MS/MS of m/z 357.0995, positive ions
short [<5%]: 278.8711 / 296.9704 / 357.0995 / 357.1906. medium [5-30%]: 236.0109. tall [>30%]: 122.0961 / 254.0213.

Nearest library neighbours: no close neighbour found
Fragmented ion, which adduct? [M+H]+
Formula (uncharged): C19H17ClN2O3
Main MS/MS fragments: 236.0109 C11H7ClNO3+, 122.0961 C8H12N+
Compound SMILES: c1(Cl)cccc2c1c(O)c(C(=O)N(CC)c1ccccc1)c(=O)n2C
Record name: Laquinimod
MS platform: Orbitrap ID-X
Collision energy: 15% (normalized)
